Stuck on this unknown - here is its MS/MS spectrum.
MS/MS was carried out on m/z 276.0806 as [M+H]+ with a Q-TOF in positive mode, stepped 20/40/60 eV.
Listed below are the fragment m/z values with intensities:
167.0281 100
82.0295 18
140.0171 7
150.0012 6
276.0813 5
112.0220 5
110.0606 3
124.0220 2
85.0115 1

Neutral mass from [M+H]+: 276.0806 - 1.0073 = 275.0733 Da.
Of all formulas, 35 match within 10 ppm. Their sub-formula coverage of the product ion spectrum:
C9H16ClF2NO4 -1.0 ppm, 71%
C13H13N3O2S +1.7 ppm, 87%
C10H14FN3O3S -2.4 ppm, 87%
C12H15ClFNO3 +3.2 ppm, 73%
C6H16ClFN5O2P +6.9 ppm, 83%
Result: C13H13N3O2S (+1.7 ppm, RDBE 9). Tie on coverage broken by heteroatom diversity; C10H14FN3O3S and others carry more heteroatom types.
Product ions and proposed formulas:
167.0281 C7H7N2OS+, loss of C6H7NO
150.0012 C7H4NOS+, loss of C6H10N2O
82.0295 C4H4NO+, loss of C9H10N2OS
Annotation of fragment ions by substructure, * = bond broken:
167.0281 *n1cnc2c(C)csc2c1=O
Conclusion: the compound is CCc1nocc1Cn1cnc2c(C)csc2c1=O, formula C13H13N3O2S.
